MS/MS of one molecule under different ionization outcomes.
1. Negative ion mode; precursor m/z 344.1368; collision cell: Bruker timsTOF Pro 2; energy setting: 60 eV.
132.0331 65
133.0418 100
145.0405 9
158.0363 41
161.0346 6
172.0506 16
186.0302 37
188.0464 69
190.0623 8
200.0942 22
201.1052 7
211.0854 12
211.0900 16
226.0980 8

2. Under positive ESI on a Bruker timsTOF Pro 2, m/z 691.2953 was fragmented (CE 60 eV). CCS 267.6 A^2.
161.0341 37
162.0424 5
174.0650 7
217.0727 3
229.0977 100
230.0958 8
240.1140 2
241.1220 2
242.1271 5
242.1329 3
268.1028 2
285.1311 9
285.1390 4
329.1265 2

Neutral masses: 345.1441 from 344.1368 as [M-H]-, 345.1440 from 691.2953 as [2M+H]+.
1. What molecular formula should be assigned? C16H19N5O4
2. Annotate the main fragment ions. from the [M-H]- precursor, 188.0464 C9H6N3O2-, 186.0302 C9H4N3O2-, 172.0506 C9H6N3O-, 158.0363 C8H4N3O-, 133.0418 C7H5N2O-
3. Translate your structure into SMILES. NC(=O)C(NC(=O)c1ccc2c(c1)[nH]c(=O)n2C1CCCC1)C(N)=O
